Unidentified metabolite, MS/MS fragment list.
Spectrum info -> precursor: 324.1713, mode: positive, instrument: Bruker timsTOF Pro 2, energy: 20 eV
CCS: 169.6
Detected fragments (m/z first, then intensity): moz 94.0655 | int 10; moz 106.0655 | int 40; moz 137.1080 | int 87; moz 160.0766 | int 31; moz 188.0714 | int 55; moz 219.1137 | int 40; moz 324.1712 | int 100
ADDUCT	[M+H]+
FORMULA	C19H21N3O2
SMILES	COc1cccc2[nH]cc(CC(=O)N(C)CCc3ccccn3)c12
